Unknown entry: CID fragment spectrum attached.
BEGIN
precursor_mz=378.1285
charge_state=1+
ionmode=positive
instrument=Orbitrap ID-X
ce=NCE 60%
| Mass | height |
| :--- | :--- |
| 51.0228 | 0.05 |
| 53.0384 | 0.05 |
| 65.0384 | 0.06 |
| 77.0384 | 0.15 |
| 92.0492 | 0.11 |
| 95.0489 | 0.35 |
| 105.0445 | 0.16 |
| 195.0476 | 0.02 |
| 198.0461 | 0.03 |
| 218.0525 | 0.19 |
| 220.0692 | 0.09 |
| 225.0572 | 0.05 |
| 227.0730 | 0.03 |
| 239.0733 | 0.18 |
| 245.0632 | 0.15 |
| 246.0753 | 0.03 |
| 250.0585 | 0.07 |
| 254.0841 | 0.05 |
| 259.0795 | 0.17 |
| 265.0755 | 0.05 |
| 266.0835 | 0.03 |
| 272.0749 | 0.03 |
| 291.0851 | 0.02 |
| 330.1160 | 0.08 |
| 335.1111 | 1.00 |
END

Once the [M+H]+ adduct is accounted for, M = 378.1285 - 1.0073 = 377.1212 Da.
Elemental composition C16H14F3N7O (+0.1 ppm, RDBE 12), picked from 56 formulas within 5 ppm.
Main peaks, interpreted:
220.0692 C8H9F3N3O+, loss of C8H6N4
77.0384 C6H5+, loss of C10H10F3N7O; phenyl
53.0384 C4H5+, loss of C12H10F3N7O
51.0228 C4H3+, loss of C12H12F3N7O
Structural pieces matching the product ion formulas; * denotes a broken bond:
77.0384 *c1ccccc1
Structure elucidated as FC(F)(F)c1nc(N2CCOCC2)ncc1-c1nnnn1-c1ccccc1; its formula is C16H14F3N7O.
